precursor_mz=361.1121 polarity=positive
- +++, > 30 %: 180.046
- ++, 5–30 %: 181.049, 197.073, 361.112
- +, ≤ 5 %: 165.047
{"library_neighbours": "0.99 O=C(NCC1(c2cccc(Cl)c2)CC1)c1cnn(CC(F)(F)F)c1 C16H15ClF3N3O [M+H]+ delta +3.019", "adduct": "[M+H]+", "candidate_formulas": "C12H18ClFN8S (+0.2 ppm), C19H18ClFN2O2 (+2.1 ppm), C12H12F4N8O (-6.1 ppm), C10H11F3N10O2 (+8.2 ppm); 110 CHNOPSFCl formulas within 10 ppm", "formula": "C19H18ClFN2O2", "precursor_ion": "C19H19ClFN2O2+", "rdbe": "11", "smiles": "CC(=O)Nc1cc(C(=O)NCC2(c3cccc(Cl)c3)CC2)ccc1F", "instrument": "Bruker timsTOF Pro 2", "collision_energy": "20 eV", "ccs": "184.2"}
